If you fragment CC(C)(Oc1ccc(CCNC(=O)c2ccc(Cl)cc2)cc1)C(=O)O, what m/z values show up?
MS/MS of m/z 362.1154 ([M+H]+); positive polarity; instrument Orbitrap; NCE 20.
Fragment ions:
**Abundant, > 30 %** 138.9946,276.0785,316.1097
**Less abundant, 5–30 %** 121.0648,161.0960,207.1017,362.1150
**Low abundance, ≤ 5 %** 69.0334,87.0441,178.1228,189.0912,344.1041
